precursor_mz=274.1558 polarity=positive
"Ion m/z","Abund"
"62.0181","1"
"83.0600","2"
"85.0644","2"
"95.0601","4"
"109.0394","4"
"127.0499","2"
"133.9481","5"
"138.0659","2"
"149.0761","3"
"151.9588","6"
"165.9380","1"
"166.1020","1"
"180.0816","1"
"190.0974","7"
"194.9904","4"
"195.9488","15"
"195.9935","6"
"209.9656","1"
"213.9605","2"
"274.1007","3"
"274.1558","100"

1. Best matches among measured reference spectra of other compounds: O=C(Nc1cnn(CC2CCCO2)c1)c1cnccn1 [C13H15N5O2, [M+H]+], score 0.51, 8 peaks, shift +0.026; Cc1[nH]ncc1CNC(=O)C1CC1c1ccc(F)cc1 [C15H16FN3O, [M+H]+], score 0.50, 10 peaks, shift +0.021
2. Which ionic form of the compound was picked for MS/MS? [M+H]+
3. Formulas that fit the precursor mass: C8H19N9S (+0.4 ppm), C10H22F3N3S (-0.5 ppm), C12H20FN3O3 (-1.3 ppm), C15H19N3O2 (+2.9 ppm), C14H24ClNO2 (-3.8 ppm); 7 CHNOPSFCl formulas within 5 ppm
4. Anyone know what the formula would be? C15H19N3O2
5. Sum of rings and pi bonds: 8
6. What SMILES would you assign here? COc1ccc2nc(NCC3CCCO3)c(C)nc2c1
7. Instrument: Orbitrap ID-X
8. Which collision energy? 20% (normalized)
